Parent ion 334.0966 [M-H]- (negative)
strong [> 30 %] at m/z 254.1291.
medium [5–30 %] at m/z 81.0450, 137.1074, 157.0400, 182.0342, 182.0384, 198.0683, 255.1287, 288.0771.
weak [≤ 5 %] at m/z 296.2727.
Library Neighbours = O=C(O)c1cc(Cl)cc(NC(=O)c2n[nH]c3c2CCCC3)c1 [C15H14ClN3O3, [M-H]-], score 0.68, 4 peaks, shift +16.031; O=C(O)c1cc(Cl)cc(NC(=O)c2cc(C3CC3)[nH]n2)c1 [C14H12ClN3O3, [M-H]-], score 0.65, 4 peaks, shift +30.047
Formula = C16H18ClN3O3
Smiles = Cc1c(C(=O)Nc2ccc(Cl)c(C(=O)O)c2)cnn1C(C)(C)C
Instrument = Bruker timsTOF Pro 2
Collision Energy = 40 eV
Ccs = 178.7
